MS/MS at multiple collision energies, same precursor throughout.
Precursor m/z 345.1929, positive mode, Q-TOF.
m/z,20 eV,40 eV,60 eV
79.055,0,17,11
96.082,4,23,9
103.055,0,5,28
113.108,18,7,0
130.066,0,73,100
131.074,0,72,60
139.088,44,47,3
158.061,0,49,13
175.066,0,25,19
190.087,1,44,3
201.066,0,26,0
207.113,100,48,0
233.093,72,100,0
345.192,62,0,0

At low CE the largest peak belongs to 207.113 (C11H15N2O2+); by high CE, 130.066 (C9H8N+) is largest.
adduct	[M+H]+
fragments	233.093 C12H13N2O3+; 207.113 C11H15N2O2+; 201.066 C11H9N2O2+; 190.087 C11H12NO2+; 158.061 C10H8NO+; 139.088 C7H11N2O+; 131.074 C9H9N+; 130.066 C9H8N+
formula	C18H24N4O3
smiles	COC(=O)c1ccc(CNC(=O)NCC23CC(CN2)C3)nc1C1CC1
